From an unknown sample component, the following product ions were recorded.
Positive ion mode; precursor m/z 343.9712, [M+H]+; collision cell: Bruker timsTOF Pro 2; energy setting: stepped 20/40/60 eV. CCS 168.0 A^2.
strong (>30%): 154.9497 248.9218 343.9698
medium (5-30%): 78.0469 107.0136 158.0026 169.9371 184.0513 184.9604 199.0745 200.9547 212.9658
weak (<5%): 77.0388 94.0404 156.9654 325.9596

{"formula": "C11H10BrN3O3S", "smiles": "COc1ccc(S(=O)(=O)Nc2ncccn2)cc1Br"}
